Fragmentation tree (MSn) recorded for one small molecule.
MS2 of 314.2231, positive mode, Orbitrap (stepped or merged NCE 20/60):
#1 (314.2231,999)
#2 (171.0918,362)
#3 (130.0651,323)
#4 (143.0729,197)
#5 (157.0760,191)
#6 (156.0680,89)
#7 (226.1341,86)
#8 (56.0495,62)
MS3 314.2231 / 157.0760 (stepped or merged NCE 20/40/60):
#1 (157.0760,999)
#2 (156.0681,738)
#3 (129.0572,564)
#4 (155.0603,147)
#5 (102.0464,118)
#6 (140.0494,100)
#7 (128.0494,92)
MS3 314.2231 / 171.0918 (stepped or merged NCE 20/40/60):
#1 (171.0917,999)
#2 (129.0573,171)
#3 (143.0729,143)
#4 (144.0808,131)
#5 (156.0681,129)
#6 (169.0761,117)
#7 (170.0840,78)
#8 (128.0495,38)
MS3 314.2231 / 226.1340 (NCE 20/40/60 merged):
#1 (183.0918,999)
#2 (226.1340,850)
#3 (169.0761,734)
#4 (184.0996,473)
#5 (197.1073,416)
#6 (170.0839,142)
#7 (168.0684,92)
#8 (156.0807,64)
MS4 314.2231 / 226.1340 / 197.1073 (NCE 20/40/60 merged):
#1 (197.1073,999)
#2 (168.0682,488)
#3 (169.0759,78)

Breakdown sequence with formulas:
C19H28N3O+, minus C9H19NO gives C10H9N2+
C19H28N3O+, minus C8H17NO gives C11H11N2+
C19H28N3O+, minus C5H12O gives C14H16N3+, minus CH3N gives C13H13N2+
{"adduct": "[M+H]+", "formula": "C19H27N3O", "smiles": "CC(C)(C)C(O)CN1CCN(c2ccnc3ccccc23)CC1"}
